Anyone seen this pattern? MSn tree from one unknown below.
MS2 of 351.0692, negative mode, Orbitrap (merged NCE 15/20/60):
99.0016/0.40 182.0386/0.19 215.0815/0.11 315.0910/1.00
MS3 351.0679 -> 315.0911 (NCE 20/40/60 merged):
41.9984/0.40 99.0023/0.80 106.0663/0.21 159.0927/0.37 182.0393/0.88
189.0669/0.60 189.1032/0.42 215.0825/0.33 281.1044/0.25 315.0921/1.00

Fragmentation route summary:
C15H16ClN4O2S- -(ClH)-> C15H15N4O2S-
1. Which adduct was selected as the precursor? [M+Cl]-
2. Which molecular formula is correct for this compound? C15H16N4O2S
3. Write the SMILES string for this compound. c1cccc(C)c1NC(=O)N1CCN(c2nccs2)C(=O)C1
